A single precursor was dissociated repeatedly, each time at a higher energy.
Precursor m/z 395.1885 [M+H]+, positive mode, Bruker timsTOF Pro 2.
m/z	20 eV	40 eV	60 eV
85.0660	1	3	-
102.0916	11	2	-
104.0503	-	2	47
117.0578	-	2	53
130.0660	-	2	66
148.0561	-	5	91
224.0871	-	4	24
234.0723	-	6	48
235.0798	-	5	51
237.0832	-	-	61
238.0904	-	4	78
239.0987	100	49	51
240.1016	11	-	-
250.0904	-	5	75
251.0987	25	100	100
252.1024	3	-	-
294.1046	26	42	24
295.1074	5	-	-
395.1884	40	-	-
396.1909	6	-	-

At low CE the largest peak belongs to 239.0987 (C15H12FN2+); by high CE, 251.0987 (C16H12FN2+) is largest.
Give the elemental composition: C22H23FN4O2
Tentative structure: c1ccc(-n2cc(CNC(=O)NC3CCCOC3)c(-c3ccc(F)cc3)n2)cc1
